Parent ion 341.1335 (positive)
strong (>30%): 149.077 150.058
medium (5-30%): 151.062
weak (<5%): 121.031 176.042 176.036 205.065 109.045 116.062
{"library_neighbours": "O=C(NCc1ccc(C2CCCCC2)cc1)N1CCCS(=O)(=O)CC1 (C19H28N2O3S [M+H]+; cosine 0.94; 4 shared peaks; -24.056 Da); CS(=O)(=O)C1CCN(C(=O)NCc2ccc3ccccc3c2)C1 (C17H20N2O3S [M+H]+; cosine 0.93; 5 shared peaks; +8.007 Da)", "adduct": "[M+H]+", "formula": "C16H21FN2O3S", "fragments": "150.058 C5H12NO2S+; 149.077 C10H10F+", "smiles": "O=C(NCc1ccc(C2CC2)cc1F)N1CCCS(=O)(=O)CC1", "instrument": "Bruker timsTOF Pro 2", "collision_energy": "20 eV", "ccs": "179.0"}
